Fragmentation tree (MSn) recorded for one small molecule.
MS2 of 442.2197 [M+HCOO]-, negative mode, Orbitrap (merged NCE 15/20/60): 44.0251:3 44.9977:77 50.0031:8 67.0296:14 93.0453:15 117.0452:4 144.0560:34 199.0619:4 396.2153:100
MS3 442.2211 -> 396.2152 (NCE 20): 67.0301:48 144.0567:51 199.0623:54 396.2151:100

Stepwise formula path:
C21H28N7O4- -(CH2O2)-> C20H26N7O2-
Formula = C20H27N7O2
Smiles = O=C(CN1CCN(C(=O)NCc2cccnc2-n2ccnc2)CC1)N1CCCC1
